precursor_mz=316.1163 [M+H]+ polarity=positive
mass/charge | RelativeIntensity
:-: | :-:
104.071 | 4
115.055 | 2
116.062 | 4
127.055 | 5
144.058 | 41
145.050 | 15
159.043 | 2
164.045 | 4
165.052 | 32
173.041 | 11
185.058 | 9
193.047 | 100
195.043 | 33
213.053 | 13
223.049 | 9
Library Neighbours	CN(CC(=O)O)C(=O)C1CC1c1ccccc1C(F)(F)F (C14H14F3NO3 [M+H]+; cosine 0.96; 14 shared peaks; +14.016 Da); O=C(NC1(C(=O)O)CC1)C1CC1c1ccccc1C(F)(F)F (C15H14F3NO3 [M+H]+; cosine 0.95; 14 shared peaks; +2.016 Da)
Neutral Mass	315.1082
Candidate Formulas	C10H20ClF2N5S (-1.8 ppm), C15H16F3NO3 (+2.5 ppm), C10H17N7O3S (-7.4 ppm); 48 CHNOPSFCl formulas within 10 ppm
Formula	C15H16F3NO3
Fragments	213.053 C11H8F3O+; 195.043 C11H6F3+; 185.058 C10H8F3+
Groups	carboxylic acid; amide; benzene ring; trifluoromethyl
Smiles	CC(C(=O)O)N(C)C(=O)C1CC1c1ccccc1C(F)(F)F
Instrument	Bruker timsTOF Pro 2
Collision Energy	40 eV
Ccs	164.1
